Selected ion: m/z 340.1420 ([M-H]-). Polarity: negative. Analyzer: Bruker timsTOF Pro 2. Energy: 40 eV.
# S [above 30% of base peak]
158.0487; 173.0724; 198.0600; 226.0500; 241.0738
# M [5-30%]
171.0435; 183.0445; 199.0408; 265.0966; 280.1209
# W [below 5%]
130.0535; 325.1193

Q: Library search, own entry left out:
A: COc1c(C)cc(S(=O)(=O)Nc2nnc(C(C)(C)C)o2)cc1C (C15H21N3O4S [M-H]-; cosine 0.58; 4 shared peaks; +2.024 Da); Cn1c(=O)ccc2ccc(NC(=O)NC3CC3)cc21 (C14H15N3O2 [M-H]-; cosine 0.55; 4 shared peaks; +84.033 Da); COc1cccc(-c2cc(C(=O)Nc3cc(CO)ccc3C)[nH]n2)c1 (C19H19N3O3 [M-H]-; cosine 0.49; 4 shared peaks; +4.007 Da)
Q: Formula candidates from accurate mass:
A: C10H25ClN7O2P (-0.9 ppm), C17H19N5O3 (+1.4 ppm), C14H20FN5O4 (-1.9 ppm); 45 CHNOPSFCl formulas within 10 ppm
Q: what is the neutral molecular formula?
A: C17H19N5O3
Q: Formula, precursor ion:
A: C17H18N5O3-
Q: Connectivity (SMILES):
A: COc1cccc(-c2cc(-c3nc(C(C)(C)NC(C)=O)no3)[nH]n2)c1
